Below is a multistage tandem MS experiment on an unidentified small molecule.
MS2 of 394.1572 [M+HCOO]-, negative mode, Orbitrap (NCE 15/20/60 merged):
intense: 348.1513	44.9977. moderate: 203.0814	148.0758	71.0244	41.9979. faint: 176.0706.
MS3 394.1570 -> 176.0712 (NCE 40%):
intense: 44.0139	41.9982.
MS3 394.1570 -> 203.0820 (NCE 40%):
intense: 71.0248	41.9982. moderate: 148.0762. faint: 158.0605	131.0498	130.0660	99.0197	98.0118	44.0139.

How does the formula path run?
C19H22F2N3O4- -(C8H11F2NO2)-> C11H11N2O2-
- What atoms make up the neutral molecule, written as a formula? C18H21F2N3O2
- Structure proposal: O=C(CCc1ccccc1)NCc1nc(C2CCC(F)(F)CC2)no1
